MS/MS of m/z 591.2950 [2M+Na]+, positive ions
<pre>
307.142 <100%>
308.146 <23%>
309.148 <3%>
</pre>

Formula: C17H20N2O2
Fragments: 307.142 C17H20N2NaO2+
Instrument: Bruker timsTOF Pro 2
Collision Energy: 20 eV
Ccs: 236.7
